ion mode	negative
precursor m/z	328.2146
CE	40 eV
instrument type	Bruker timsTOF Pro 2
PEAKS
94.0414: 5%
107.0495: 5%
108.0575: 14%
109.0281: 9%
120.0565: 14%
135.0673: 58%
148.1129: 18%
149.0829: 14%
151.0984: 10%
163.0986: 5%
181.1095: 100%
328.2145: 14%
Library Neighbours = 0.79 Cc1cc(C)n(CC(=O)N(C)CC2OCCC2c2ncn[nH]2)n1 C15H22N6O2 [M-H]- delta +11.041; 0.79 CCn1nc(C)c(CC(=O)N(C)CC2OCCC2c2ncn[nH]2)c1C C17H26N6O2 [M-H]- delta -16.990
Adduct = [M-H]-
Neutral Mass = 329.2216
Formula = C18H27N5O
Rdbe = 8
Smiles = Cc1nc(C(C)C)ccc1CN(C)CC1OCCC1c1ncn[nH]1
